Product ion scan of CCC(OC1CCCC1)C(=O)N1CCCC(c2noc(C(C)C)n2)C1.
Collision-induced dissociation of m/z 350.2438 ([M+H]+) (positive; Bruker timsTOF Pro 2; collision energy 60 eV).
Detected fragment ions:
strong (>30%): 126.103 [C6H12N3+]
medium (5-30%): 84.081 [C5H10N+] 109.076 [C6H9N2+] 167.119 [C9H15N2O+] 196.145 [C10H18N3O+]
weak (<5%): 83.061 [C4H7N2+] 84.055 97.076 [C5H9N2+]
CCS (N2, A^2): 185.0
